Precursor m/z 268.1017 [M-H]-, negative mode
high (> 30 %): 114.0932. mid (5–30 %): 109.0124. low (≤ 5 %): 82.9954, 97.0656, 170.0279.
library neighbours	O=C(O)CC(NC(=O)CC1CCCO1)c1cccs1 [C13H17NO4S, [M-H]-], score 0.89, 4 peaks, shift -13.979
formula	C13H19NO3S
smiles	OC(=O)CC(NC(=O)CC(C)(C)C)c1cccs1
instrument	Bruker timsTOF Pro 2
collision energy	40 eV
ccs	166.8
